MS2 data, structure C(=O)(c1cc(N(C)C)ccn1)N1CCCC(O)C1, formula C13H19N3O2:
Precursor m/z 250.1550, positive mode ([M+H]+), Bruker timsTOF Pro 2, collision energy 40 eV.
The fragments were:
m/e = 79.0425, 80.0504, 81.0587, 84.0821, 92.0498, 93.0581, 94.0658, 106.0532, 121.0767, 139.0869, 149.0720, 167.0822
int = 4, 3, 3, 3, 4, 4, 6, 6, 100, 3, 3, 4
